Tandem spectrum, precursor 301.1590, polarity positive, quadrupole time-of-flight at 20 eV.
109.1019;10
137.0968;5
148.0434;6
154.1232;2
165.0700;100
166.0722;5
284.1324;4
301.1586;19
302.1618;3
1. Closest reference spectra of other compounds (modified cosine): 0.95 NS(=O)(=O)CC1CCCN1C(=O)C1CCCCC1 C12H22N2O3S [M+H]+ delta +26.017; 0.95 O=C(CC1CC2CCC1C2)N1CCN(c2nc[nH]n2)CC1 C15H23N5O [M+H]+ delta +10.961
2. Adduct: [M+H]+
3. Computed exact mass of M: 300.1508
4. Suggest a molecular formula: C14H24N2O3S
5. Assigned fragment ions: 148.0434 C5H10NO2S+, 137.0968 C9H13O+, 109.1019 C8H13+
6. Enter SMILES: NS(=O)(=O)CC1CCCN1C(=O)CC1CC2CCC1C2
